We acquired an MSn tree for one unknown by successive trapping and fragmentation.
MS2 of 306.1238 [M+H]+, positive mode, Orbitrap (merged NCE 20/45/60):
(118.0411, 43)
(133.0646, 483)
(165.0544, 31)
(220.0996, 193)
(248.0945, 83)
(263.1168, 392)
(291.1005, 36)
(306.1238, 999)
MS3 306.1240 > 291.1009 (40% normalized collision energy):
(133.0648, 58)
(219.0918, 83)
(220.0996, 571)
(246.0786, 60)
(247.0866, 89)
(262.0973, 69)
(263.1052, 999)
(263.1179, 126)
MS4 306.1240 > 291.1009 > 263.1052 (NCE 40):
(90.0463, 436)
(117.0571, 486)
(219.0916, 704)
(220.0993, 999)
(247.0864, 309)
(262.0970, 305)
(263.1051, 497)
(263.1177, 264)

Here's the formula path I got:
C18H16N3O2+ -(CH3)-> C17H13N3O2+ -(CO)-> C16H13N3O+
formula	C18H15N3O2
smiles	COc1ccc(-c2ccnc(-c3ccc(C(N)=O)cc3)n2)cc1
